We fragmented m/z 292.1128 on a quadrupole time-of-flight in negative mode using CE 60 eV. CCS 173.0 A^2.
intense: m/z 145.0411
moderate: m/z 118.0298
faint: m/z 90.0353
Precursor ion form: [M-H]-. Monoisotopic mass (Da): 293.1198. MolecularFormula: C14H19N3O2S. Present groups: alcohol; methoxy; benzene ring. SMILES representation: n1sc(NC(CCO)c2ccc(OC)cc2)nc1CC.
